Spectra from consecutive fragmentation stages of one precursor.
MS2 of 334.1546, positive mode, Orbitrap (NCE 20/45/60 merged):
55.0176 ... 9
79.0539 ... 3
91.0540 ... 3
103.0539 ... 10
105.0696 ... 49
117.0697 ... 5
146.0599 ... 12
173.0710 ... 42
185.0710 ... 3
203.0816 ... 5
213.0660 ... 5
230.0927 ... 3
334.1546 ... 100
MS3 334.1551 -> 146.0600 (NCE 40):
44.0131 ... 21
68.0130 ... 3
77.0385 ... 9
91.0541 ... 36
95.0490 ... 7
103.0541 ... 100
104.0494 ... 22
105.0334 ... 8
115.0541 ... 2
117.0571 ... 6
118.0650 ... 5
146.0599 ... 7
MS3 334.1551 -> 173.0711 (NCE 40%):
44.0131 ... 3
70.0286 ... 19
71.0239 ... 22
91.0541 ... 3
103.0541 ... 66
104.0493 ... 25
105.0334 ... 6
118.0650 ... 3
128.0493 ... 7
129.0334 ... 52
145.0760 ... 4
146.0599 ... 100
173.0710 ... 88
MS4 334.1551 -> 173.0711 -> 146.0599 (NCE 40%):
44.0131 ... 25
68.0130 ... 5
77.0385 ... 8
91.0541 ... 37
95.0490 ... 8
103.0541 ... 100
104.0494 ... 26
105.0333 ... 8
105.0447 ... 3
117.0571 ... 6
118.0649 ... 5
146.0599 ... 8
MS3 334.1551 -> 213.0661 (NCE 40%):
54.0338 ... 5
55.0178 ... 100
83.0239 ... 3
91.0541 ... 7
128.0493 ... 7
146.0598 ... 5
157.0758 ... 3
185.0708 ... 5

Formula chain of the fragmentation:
C20H20N3O2+ -(C11H12N2O)-> C9H8NO+
C20H20N3O2+ -(C10H11NO)-> C10H9N2O+ -(CHN)-> C9H8NO+
C20H20N3O2+ -(C8H11N)-> C12H9N2O2+
What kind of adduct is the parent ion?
[M+H]+
Which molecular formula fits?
C20H19N3O2
Structure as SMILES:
CC(NC(=O)Cn1cnc(-c2ccccc2)cc1=O)c1ccccc1
